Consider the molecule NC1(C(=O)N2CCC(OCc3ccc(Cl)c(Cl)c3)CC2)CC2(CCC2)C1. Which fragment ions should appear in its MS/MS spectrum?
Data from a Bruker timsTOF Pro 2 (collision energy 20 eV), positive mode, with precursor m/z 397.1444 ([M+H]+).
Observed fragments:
84.0814 4 C5H10N+
93.0704 3 C7H9+
110.0968 27 C7H12N+
138.0917 4 C8H12NO+
158.9763 2 C7H5Cl2+
260.0609 100 C12H16Cl2NO+
379.1341 19 C20H25Cl2N2O+
380.1211 17 C20H24Cl2NO2+
397.1448 24 C20H27Cl2N2O2+
